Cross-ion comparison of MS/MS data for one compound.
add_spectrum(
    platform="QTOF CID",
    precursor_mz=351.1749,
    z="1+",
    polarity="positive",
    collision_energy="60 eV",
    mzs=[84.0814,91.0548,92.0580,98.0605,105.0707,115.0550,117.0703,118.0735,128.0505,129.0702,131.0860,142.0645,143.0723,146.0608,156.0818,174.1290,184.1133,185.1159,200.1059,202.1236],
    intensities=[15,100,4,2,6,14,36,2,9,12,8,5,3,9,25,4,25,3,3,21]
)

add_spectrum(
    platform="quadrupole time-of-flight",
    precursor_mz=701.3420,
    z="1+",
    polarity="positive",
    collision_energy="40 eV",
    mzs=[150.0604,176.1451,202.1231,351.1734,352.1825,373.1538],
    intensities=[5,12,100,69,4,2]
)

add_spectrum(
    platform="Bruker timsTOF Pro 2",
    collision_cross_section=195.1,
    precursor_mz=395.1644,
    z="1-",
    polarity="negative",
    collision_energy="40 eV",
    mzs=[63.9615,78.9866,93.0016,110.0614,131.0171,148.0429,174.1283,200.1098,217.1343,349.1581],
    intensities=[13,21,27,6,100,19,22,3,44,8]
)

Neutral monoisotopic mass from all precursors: 350.1676 from 351.1749 as [M+H]+; 350.1674 from 701.3420 as [2M+H]+; 350.1662 from 395.1644 as [M+HCOO]-.
Q: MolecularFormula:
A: C18H26N2O3S
Q: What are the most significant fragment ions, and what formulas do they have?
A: from the [2M+H]+ precursor, 351.1734 C18H27N2O3S+; 202.1231 C13H16NO+; 176.1451 C12H18N+
Q: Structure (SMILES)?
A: O=C(NC1CCCS(=O)(=O)C1)N1CCCCC1Cc1ccccc1
